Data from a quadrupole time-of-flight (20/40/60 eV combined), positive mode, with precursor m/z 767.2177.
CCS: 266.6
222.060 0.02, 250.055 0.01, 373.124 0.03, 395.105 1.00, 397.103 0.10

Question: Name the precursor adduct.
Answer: [2M+Na]+
Question: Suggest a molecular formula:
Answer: C19H20N2O4S
